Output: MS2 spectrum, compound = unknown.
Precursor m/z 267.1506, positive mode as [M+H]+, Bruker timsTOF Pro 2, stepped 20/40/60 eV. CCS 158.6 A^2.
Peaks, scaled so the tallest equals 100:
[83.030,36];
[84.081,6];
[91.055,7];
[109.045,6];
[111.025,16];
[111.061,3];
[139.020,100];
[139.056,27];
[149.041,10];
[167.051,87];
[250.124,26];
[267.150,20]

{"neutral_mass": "266.1431", "precursor_ion": "C14H20FN2O2+", "fragments": "167.051 C9H8FO2+; 139.020 C7H4FO2+; 83.030 C5H4F+", "diagnostic_ions": "109.045 = fluorobenzyl; 84.081 = tetrahydropyridinium (piperidine type)", "formula": "C14H19FN2O2", "rdbe": "6", "groups": "amide; primary amine; benzene ring; piperidine; aryl fluoride", "smiles": "CCOc1c(F)cccc1C(=O)N1CCCC(N)C1"}
